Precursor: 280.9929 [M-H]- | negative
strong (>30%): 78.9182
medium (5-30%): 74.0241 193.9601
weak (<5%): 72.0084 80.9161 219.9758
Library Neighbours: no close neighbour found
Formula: C11H11BrN2O2
Groups: carboxylic acid, primary amine, benzene ring, indole, aryl bromide
Smiles: NC(Cc1c[nH]c2cc(Br)ccc12)C(=O)O
Instrument: Orbitrap ID-X
Collision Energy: 60% (normalized)
